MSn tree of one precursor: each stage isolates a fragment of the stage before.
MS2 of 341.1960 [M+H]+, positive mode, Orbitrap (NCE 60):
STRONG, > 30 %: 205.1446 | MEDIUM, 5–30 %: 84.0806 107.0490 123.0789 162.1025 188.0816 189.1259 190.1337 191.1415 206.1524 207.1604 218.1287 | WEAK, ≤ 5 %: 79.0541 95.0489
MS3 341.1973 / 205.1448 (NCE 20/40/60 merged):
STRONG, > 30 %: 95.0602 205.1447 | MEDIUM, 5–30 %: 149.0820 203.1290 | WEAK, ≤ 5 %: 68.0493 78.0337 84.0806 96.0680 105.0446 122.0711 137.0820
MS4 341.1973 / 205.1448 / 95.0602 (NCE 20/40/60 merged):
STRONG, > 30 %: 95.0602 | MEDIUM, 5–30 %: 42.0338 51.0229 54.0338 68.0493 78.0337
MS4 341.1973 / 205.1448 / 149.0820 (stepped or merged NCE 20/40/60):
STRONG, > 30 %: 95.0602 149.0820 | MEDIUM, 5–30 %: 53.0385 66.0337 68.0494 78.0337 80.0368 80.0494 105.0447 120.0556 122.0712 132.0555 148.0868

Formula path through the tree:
C19H25N4O2+, minus C8H8O2 gives C11H17N4+, minus C6H10N2 gives C5H7N2+
C19H25N4O2+, minus C8H8O2 gives C11H17N4+, minus C4H8 gives C7H9N4+
Q: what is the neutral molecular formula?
C19H24N4O2
Q: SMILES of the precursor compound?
Cc1cc(CNC(=O)COc2ccccc2)nc(N2CCCCC2)n1
